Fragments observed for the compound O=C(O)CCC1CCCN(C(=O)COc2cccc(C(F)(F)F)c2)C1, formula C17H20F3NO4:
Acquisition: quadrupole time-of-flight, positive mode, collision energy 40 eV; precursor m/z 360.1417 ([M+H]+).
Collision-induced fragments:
above 30% of base peak: 126.0922, 145.0270, 175.0375, 314.1372 | 5-30%: 81.0713, 96.0820, 109.0897, 127.0364, 140.1080, 147.0425, 152.1079, 270.1109
CCS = 177.8
